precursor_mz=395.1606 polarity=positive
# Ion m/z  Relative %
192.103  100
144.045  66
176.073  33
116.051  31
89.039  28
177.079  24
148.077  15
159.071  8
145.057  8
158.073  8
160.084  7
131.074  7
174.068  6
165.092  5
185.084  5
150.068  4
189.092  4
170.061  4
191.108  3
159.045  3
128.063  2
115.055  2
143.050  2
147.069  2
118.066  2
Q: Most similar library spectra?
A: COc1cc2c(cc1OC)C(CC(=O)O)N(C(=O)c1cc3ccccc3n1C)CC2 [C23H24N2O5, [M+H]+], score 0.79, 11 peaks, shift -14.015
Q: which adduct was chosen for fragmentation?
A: [M+H]+
Q: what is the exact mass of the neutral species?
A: 394.1529
Q: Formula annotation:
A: C22H22N2O5
Q: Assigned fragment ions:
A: 192.103 C11H14NO2+, 177.079 C10H11NO2+, 176.073 C10H10NO2+, 159.071 C10H9NO+, 148.077 C9H10NO+, 144.045 C9H6NO+, 116.051 C8H6N+, 89.039 C7H5+
Q: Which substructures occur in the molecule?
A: carboxylic acid, amide, methoxy, benzene ring, indole
Q: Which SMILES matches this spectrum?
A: COc1cc2c(cc1OC)C(CC(=O)O)N(C(=O)c1cc3ccccc3[nH]1)CC2
Q: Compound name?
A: 2-[2-(1H-indole-2-carbonyl)-6,7-dimethoxy-1,2,3,4-tetrahydroisoquinolin-1-yl]acetic acid
Q: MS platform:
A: Bruker timsTOF Pro 2
Q: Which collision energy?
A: 60 eV
Q: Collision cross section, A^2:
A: 199.4
